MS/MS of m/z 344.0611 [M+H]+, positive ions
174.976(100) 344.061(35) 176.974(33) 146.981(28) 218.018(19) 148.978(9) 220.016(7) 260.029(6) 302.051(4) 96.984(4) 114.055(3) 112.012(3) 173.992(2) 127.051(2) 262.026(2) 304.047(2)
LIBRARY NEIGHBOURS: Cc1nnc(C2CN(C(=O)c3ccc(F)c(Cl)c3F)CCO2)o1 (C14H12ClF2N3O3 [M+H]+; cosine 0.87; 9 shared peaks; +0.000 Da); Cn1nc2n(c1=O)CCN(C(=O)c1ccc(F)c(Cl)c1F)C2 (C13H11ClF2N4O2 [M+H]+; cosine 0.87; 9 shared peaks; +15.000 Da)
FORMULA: C14H12ClF2N3O3
PRECURSOR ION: C14H13ClF2N3O3+
SMILES: Cc1nnc(C2CN(C(=O)c3cc(F)c(Cl)cc3F)CCO2)o1
NAME: 4-(4-chloro-2,5-difluorobenzoyl)-2-(5-methyl-1,3,4-oxadiazol-2-yl)morpholine
INSTRUMENT: Bruker timsTOF Pro 2
COLLISION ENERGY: stepped 20/40/60 eV
CCS: 170.5
